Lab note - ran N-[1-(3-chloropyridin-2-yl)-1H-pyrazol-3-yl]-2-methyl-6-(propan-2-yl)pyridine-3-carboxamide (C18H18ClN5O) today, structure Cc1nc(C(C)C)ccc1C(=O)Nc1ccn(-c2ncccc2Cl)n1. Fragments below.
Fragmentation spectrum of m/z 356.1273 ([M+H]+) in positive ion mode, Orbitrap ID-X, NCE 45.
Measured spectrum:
#1 107.086 26
#2 119.073 10 = C8H9N+
#3 134.096 42 = C9H12N+
#4 136.112 14 = C9H14N+
#5 145.076 9 = C9H9N2+
#6 162.091 95 = C10H12NO+
#7 195.043 8 = C8H8ClN4+
#8 322.086 6 = C17H13ClN5+
#9 338.116 100 = C18H17ClN5+
